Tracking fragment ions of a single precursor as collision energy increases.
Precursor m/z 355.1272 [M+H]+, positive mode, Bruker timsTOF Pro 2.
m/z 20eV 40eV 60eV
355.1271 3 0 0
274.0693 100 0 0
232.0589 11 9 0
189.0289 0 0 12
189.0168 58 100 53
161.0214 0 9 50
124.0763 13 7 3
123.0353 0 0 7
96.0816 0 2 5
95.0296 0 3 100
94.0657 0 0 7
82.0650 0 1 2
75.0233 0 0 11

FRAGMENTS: 274.0693 C12H11F3NO3+; 232.0589 C10H9F3NO2+; 189.0168 C8H4F3O2+; 161.0214 C7H4F3O+; 75.0233 C6H3+
FORMULA: C17H17F3N2O3
SMILES: C1(c2cccn2C)COCCN1C(=O)c1cccc(OC(F)(F)F)c1
